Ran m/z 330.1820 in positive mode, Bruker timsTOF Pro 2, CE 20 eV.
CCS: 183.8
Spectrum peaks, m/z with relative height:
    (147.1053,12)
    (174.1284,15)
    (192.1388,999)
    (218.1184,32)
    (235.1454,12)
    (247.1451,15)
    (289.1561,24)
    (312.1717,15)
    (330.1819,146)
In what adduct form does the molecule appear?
[M+H]+
Based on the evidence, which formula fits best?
C18H23N3O3
Structure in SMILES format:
CCc1ccc(C2CN(C(=O)NCc3cc(C)no3)CCO2)cc1
